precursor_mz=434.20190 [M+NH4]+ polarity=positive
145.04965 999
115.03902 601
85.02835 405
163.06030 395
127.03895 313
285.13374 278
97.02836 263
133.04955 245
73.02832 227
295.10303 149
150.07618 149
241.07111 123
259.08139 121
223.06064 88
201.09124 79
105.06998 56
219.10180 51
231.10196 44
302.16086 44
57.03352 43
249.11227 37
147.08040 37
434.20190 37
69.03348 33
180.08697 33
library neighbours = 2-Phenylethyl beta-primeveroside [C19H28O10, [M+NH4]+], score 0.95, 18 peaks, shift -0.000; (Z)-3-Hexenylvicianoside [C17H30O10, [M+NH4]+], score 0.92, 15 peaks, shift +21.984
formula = C19H28O10
precursor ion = C19H32NO10+
fragments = 163.06030 C6H11O5+, 145.04965 C6H9O4+, 127.03895 C6H7O3+, 115.03902 C5H7O3+, 85.02835 C4H5O2+
class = Organooxygen compounds / Carbohydrates and carbohydrate conjugates
smiles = C1(O)C(O)C(CO)OC(OCCc2ccccc2)C1OC1OCC(O)C(O)C1O
instrument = Orbitrap ID-X
collision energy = NCE 20%
